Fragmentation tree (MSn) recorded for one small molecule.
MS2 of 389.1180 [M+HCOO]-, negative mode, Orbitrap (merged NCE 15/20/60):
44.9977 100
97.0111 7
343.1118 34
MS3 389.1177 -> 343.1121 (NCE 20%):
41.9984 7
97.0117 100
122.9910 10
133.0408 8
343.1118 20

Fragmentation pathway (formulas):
C19H21N2O5S- -(CH2O2)-> C18H19N2O3S-
formula: C18H20N2O3S
smiles: c1(N2CC(CNC(=O)Cc3cccs3)CC2=O)ccc(OC)cc1
